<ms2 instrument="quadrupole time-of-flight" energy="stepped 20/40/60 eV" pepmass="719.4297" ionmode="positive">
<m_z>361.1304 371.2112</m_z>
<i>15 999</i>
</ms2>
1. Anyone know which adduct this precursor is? [2M+Na]+
2. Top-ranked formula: C20H29FN2O2
3. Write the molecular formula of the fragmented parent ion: C40H58F2N4NaO4+
4. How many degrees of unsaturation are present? 7
